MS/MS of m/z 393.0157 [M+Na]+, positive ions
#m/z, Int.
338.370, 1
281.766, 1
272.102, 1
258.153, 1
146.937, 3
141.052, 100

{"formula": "C15H12F2N2O3S2", "precursor_ion": "C15H12F2N2NaO3S2+", "smiles": "CC(c1ccc(F)c(F)c1)S(=O)(=O)Cc1noc(-c2ccsc2)n1", "name": "3-{[1-(3,4-difluorophenyl)ethanesulfonyl]methyl}-5-(thiophen-3-yl)-1,2,4-oxadiazole", "instrument": "Bruker timsTOF Pro 2", "collision_energy": "60 eV", "ccs": "254.3"}
